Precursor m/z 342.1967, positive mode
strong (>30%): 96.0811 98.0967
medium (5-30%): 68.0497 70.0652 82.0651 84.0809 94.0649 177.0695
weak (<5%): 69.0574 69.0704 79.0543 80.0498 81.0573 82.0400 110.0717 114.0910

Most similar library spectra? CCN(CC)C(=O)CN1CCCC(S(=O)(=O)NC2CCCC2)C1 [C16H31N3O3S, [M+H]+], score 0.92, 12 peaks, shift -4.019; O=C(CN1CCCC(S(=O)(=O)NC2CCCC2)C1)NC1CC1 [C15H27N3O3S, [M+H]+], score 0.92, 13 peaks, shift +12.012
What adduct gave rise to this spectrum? [M+H]+
Empirical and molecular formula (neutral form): C15H27N5O2S
Key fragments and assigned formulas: 98.0967 C6H12N+; 96.0811 C6H10N+; 70.0652 C4H8N+
Which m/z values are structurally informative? 84.0809 = tetrahydropyridinium (piperidine type)
Compound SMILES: CCn1ncnc1CN1CCCC(S(=O)(=O)NC2CCCC2)C1
Molecule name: N-cyclopentyl-1-[(1-ethyl-1H-1,2,4-triazol-5-yl)methyl]piperidine-3-sulfonamide
Instrument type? Bruker timsTOF Pro 2
Collision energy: 60 eV
Collision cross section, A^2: 180.8
